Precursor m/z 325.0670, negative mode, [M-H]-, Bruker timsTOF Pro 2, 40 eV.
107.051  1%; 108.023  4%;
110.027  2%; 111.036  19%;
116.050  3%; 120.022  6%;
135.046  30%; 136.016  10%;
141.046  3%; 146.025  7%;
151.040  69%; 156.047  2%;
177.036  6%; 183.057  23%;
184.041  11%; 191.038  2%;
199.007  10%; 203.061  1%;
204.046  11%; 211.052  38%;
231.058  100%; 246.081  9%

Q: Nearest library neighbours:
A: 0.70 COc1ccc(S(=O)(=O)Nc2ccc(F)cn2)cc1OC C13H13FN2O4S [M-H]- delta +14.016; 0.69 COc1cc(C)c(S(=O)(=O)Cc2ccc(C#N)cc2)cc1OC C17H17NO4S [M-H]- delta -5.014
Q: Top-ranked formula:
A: C14H15FN2O4S
Q: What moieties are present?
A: methoxy; sulfonamide; benzene ring; pyridine; aryl fluoride
Q: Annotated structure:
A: COc1cc(C)c(S(=O)(=O)Nc2ccc(F)cn2)cc1OC
